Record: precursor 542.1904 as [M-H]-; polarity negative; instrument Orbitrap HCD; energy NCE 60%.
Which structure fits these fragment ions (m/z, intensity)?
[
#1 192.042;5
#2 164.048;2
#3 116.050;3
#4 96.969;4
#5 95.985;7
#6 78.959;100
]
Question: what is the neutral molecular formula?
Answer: C23H34N3O10P
Question: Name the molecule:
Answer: phosphoramidon
Question: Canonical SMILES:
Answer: CC(C)CC(NP(=O)(O)OC1OC(C)C(O)C(O)C1O)C(=O)NC(Cc1c[nH]c2ccccc12)C(=O)O
